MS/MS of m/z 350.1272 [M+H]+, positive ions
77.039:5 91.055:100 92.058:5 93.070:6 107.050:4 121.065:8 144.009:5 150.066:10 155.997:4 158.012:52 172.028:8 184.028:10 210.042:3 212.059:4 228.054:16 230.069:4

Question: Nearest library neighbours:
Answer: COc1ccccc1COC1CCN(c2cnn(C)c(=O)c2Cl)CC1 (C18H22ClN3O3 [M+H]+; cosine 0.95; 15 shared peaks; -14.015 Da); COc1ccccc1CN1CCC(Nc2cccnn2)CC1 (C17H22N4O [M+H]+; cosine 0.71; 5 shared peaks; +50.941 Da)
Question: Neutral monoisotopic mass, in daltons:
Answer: 349.1193
Question: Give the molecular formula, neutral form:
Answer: C17H20ClN3O3
Question: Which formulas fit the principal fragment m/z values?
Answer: 228.054 C9H11ClN3O2+, 158.012 C5H5ClN3O+, 91.055 C7H7+
Question: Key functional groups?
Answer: methoxy, benzene ring, piperidine, aryl chloride
Question: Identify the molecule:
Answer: 4-chloro-5-{4-[(2-methoxyphenyl)methoxy]piperidin-1-yl}-2,3-dihydropyridazin-3-one
Question: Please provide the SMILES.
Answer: COc1ccccc1COC1CCN(c2cn[nH]c(=O)c2Cl)CC1
Question: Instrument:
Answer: Bruker timsTOF Pro 2
Question: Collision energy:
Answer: 60 eV
Question: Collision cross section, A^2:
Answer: 173.4
